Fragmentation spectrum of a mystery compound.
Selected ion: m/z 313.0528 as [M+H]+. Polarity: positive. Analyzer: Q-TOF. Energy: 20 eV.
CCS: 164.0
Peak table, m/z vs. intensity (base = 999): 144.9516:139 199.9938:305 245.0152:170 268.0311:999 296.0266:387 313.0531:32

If [M+H]+ is correct, the neutral compound is 313.0528 - 1.0073 = 312.0455 Da.
Mass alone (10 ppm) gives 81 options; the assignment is C12H13ClN4O2S, error +2.4 ppm, RDBE 8.
Peak-by-peak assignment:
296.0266 C12H11ClN3O2S+, loss of ammonia (H3N)
268.0311 C11H11ClN3OS+, loss of formamide (or NH3 + CO) (CH3NO)
245.0152 C9H10ClN2O2S+, loss of C3H4N2
199.9938 C8H7ClNOS+, loss of C4H7N3O
144.9516 C5H2ClOS+, loss of C7H12N4O
Thus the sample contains 2-[(4-chlorothiophen-3-yl)formamido]-2-methyl-3-(1H-pyrazol-1-yl)propanamide (C12H13ClN4O2S), drawn as c1cnn(CC(C)(NC(=O)c2cscc2Cl)C(N)=O)c1.
